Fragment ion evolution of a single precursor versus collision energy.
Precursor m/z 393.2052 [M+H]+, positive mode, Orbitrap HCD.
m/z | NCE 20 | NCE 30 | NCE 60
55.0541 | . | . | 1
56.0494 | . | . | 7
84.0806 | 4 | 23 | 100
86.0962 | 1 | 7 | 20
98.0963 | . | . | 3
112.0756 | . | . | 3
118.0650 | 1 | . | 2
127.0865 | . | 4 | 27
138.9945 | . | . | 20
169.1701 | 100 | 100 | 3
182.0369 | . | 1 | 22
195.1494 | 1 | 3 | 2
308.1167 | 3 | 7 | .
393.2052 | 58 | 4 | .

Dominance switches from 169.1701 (C10H21N2+) to 84.0806 (C5H10N+) across the collision energy range.
Q: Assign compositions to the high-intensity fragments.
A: 182.0369 C9H9ClNO+, 169.1701 C10H21N2+, 138.9945 C7H4ClO+, 127.0865 C6H11N2O+, 86.0962 C5H12N+, 84.0806 C5H10N+
Q: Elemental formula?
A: C20H29ClN4O2
Q: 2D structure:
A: O=C(NCCNC(=O)N1CCCC1CN1CCCCC1)c1ccccc1Cl
